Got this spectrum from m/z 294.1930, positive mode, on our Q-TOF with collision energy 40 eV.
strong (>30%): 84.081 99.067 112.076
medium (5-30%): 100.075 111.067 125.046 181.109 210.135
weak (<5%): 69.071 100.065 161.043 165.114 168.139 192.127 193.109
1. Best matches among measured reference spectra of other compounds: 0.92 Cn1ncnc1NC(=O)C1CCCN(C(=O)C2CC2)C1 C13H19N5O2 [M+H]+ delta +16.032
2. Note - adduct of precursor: [M+H]+
3. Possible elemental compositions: C14H23N5O2 (+1.9 ppm), C12H28N3O3P (-3.8 ppm), C13H27NO6 (+6.4 ppm), C11H27N5O2S (-9.6 ppm); 8 CHNOPSFCl formulas within 10 ppm
4. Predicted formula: C14H23N5O2
5. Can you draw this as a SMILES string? CCC(C)C(=O)N1CCCC(C(=O)Nc2ncnn2C)C1
